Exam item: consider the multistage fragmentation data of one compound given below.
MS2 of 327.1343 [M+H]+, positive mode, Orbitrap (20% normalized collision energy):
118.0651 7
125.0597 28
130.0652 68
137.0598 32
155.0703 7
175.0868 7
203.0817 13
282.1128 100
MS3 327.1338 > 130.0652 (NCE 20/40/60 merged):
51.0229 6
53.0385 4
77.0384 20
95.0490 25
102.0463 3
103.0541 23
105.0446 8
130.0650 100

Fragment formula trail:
C18H19N2O4+ -(C9H11NO4)-> C9H8N+
{"formula": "C18H18N2O4", "smiles": "COc1ccccc1OCC(=O)N1c2ccccc2CC1C(N)=O"}
